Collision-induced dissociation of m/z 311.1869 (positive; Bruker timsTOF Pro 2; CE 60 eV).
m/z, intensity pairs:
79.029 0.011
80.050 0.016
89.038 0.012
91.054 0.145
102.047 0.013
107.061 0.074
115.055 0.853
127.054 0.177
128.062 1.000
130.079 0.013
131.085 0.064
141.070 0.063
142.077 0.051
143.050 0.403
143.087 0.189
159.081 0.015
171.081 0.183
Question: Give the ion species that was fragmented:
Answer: [M+H]+
Question: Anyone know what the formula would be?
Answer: C18H22N4O
Question: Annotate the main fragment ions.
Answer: 171.081 C12H11O+, 143.087 C11H11+, 143.050 C10H7O+, 128.062 C10H8+, 115.055 C9H7+
Question: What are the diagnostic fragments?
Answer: 91.054 = benzyl/tropylium
Question: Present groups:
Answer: amide; primary amine; benzene ring; pyridine
Question: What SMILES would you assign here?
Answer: NCC1CCCc2ccc(C(=O)NCc3cc(N)ccn3)cc21
Question: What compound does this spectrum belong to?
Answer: 8-(aminomethyl)-N-[(4-aminopyridin-2-yl)methyl]-5,6,7,8-tetrahydronaphthalene-2-carboxamide
